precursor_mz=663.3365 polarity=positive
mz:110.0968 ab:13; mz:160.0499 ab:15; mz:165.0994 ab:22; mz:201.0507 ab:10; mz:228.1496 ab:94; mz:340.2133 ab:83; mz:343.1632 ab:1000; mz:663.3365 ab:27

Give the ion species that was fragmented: [2M+Na]+
Exact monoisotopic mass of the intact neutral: 320.1736
Formula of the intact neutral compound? C17H24N2O4
Elemental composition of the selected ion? C34H48N4NaO8+
Annotation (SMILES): COc1cc(C)ccc1OCC(=O)N1CC2OCCN(C)C2C1
Instrument: Bruker timsTOF Pro 2
CE: stepped 20/40/60 eV
Collision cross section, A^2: 265.7
